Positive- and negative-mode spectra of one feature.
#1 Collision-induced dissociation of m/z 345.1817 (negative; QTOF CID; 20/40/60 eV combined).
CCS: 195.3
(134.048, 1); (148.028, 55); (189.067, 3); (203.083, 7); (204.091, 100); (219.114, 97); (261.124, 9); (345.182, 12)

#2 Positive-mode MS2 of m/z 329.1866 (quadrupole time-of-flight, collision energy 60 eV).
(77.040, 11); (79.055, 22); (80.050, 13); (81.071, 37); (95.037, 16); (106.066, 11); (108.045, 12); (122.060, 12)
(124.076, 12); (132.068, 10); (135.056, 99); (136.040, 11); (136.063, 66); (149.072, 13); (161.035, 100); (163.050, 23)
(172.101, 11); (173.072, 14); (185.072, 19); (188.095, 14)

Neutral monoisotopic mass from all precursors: 346.1890 from 345.1817 as [M-H]-, 346.1899 from 329.1866 as [M+H-H2O]+.
State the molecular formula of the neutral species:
C19H26N2O4
Peak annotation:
from the [M+H-H2O]+ precursor, 163.050 C8H7N2O2+; 161.035 C8H5N2O2+; 136.063 C7H8N2O+; 135.056 C7H7N2O+; 81.071 C6H9+
Resolved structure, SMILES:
CN1C(=O)C(C)(C)COc2ccc(NC(=O)CC3(O)CCCC3)cc21
